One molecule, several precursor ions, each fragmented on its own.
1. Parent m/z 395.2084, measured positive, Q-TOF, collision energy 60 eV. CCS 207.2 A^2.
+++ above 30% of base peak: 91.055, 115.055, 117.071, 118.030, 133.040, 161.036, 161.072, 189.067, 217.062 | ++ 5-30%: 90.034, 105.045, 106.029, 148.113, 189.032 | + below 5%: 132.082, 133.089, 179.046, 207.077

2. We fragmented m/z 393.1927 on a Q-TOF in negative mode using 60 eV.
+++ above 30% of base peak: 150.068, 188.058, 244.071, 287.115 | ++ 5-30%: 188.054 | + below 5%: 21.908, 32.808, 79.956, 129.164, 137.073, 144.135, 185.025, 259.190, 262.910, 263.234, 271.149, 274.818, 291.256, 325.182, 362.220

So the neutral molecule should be 394.2011 from 395.2084 as [M+H]+, 394.2000 from 393.1927 as [M-H]-.
formula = C22H26N4O3
fragments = from the [M+H]+ precursor, 217.062 C11H9N2O3+; 189.067 C10H9N2O2+; 161.036 C8H5N2O2+; 117.071 C9H9+; 115.055 C9H7+
smiles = CCn1c(=O)[nH]c2cc(C(=O)NCC(Cc3ccccc3)N(C)C)ccc2c1=O
name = N-[2-(dimethylamino)-3-phenylpropyl]-3-ethyl-2,4-dioxo-1,2,3,4-tetrahydroquinazoline-7-carboxamide
